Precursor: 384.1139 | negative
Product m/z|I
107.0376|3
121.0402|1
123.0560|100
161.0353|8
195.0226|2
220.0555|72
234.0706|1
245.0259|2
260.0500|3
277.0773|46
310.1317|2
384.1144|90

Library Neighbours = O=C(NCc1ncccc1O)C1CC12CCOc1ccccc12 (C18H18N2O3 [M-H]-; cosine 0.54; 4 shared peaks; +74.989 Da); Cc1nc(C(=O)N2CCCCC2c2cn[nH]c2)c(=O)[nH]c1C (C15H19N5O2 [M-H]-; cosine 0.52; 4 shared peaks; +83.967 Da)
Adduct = [M-H]-
Neutral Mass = 385.1209
Formula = C18H19N5O3S
Fragments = 277.0773 C12H13N4O2S-; 260.0500 C12H10N3O2S-; 220.0555 C10H10N3OS-; 123.0560 C6H7N2O-
Smiles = COc1ccc(-n2c(C)nnc2SCC(=O)NCc2ncccc2O)cc1
Instrument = Bruker timsTOF Pro 2
Collision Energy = 20 eV
Ccs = 185.2
